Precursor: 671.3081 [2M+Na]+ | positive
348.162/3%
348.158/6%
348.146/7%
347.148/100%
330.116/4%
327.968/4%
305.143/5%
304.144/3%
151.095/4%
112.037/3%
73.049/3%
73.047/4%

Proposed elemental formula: C15H21FN4O3. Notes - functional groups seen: amide; urea; benzene ring; aryl fluoride. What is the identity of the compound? 2-(carbamoylamino)-N-{[(4-fluorophenyl)carbamoyl]methyl}-N-(propan-2-yl)propanamide. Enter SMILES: CC(NC(N)=O)C(=O)N(CC(=O)Nc1ccc(F)cc1)C(C)C. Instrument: Bruker timsTOF Pro 2. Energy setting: 60 eV. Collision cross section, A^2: 238.1.
